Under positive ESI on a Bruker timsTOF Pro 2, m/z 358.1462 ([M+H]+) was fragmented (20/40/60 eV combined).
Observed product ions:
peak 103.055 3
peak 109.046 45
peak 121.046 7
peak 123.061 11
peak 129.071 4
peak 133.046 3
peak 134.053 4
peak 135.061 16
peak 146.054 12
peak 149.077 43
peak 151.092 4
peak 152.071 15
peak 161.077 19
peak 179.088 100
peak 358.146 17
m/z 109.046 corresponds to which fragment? C7H6F+. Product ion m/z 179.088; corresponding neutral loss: C9H9NO3. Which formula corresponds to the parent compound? C20H20FNO4. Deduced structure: O=C(Nc1cccc2c1OCCO2)C1(c2cccc(F)c2)CCOCC1.
